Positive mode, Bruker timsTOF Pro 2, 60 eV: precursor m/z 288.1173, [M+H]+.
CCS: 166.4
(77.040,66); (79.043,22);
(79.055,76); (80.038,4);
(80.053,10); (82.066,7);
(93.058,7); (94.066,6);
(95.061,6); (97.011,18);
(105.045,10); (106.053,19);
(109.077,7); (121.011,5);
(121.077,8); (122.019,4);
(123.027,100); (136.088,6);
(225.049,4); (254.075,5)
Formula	C15H17N3OS
Fragments	123.027 C7H7S+, 106.053 C6H6N2+, 105.045 C6H5N2+, 97.011 C5H5S+, 79.043 C5H5N+
Rdbe	9
Smiles	c1cc(NC(=O)c2sccc2C2CC2)ncc1N(C)C
